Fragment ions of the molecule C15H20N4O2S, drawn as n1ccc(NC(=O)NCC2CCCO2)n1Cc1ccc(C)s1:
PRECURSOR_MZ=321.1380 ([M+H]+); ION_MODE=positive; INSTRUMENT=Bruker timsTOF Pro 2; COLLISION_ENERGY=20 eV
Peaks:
> 30 %	111.027 / 211.120
5–30 %	102.092 / 194.075
≤ 5 %	84.057 / 96.056 / 223.119 / 321.138
CCS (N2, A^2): 176.6
